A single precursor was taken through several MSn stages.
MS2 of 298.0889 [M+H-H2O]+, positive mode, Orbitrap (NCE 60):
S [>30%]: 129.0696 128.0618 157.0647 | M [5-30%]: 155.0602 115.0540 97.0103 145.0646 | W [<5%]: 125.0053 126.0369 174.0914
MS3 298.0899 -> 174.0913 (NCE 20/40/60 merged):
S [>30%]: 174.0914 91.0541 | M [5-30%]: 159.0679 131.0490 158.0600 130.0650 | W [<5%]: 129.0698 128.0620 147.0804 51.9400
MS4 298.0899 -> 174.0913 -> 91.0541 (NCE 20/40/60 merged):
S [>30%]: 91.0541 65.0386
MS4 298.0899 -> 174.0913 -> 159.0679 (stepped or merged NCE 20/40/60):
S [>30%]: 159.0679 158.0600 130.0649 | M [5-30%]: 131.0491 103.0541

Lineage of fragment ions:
C17H16NO2S+ -(C6H4OS)-> C11H12NO+ -(C4H5NO)-> C7H7+
C17H16NO2S+ -(C6H4OS)-> C11H12NO+ -(CH3)-> C10H9NO+
- Give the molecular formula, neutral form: C17H17NO3S
- Molecular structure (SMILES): O=C(Cc1cccs1)NCCC(O)c1cc2ccccc2o1
